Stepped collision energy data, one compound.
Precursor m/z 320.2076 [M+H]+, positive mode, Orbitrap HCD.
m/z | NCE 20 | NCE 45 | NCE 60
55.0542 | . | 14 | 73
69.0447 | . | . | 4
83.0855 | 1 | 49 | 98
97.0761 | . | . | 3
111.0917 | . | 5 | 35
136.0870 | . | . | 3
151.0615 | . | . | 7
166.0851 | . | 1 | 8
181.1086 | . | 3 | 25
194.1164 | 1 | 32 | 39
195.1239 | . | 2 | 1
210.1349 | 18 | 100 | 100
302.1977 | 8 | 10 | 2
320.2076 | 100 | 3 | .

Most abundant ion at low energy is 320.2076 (C16H26N5O2+); at high energy it is 210.1349 (C9H16N5O+).
- Give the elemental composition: C16H25N5O2
- Identify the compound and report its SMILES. COc1nc(CNC(=O)C2CCCCC2)nc(N2CCCC2)n1
